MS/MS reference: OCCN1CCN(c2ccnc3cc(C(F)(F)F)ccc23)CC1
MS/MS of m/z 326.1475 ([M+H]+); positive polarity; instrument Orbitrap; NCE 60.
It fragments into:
mz | I | label
42.0339 | 6 | C2H4N+
44.0495 | 6 | C2H6N+
56.0495 | 7 | C3H6N+
70.0650 | 26 | C4H8N+
84.0806 | 12 | C5H10N+
88.0755 | 20 | C4H10NO+
170.0838 | 9 | C11H10N2+
198.0525 | 50 | C10H7F3N+
211.0603 | 30 | 
212.0682 | 11 | 
224.0558 | 13 | C11H7F3N2+
225.0635 | 14 | C11H8F3N2+
239.0792 | 100 | C12H10F3N2+
251.0790 | 7 | C13H10F3N2+
279.0981 | 7 | 
326.1472 | 9 | C16H19F3N3O+
